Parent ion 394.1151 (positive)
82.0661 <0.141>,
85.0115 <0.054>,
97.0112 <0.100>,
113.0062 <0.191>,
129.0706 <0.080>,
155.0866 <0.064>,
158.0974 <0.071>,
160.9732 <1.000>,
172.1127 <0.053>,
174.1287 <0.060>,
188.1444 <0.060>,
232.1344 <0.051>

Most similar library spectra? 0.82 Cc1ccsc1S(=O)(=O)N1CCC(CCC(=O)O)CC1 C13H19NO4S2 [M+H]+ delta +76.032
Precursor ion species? [M+H]+
Neutral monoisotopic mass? 393.1069
Deduce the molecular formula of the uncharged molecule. C19H23NO4S2
Calculate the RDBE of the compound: 9
Annotated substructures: carboxylic acid, sulfonamide, benzene ring, piperidine, thiophene
Connectivity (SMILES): Cc1ccsc1S(=O)(=O)N1CCC(C(CC(=O)O)c2ccccc2)CC1
MS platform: Bruker timsTOF Pro 2
Energy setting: 40 eV
Collision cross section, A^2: 188.0
